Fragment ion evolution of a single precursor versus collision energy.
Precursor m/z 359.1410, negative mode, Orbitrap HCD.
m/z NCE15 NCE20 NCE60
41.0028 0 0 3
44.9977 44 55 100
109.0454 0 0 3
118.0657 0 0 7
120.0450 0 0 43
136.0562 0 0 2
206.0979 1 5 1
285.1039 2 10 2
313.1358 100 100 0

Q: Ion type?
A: [M+HCOO]-
Q: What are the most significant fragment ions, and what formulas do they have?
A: 313.1358 C18H18FN2O2-; 120.0450 C7H6NO-
Q: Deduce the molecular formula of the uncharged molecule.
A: C18H19FN2O2
Q: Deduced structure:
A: Cc1ccc(CNC(=O)C2CCOC2c2ccncc2)cc1F
Q: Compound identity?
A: rac-(2R,3R)-N-[(3-fluoro-4-methylphenyl)methyl]-2-(pyridin-4-yl)oxolane-3-carboxamide
